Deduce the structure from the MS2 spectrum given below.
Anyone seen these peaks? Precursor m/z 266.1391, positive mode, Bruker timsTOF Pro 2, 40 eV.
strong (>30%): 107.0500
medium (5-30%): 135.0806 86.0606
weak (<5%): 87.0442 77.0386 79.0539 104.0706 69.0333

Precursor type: [M+H]+
What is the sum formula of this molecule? C14H19NO4
Which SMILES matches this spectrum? CCOc1ccc(CC(=O)NCCCC(=O)O)cc1
What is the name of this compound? 4-[2-(4-ethoxyphenyl)acetamido]butanoic acid
